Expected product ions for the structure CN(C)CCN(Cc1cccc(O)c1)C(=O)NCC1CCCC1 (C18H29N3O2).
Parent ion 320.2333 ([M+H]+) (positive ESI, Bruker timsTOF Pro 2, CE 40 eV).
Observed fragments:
107.0494 999
72.0808 483
150.0920 298
275.1762 231
169.1342 189
193.0983 134
77.0385 37
195.1501 28
87.0554 27
70.0653 23
121.0651 22
Ion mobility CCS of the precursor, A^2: 182.8
